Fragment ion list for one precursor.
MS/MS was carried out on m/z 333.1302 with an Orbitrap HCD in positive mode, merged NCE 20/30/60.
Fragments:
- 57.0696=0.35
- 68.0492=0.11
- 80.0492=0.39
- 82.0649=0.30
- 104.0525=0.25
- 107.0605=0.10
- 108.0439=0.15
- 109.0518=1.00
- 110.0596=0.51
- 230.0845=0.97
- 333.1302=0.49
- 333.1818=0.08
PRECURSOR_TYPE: [M+H]+. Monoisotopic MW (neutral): 332.1228. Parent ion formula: C14H25N2O3S2+. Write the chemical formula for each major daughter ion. 230.0845 C10H16NO3S+, 110.0596 C6H8NO+, 109.0518 C6H7NO+. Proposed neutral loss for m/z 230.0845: C4H9NS. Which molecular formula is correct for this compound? C14H24N2O3S2. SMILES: CC(C)CS(=O)(=O)NCC(c1ccoc1)N1CCSCC1.
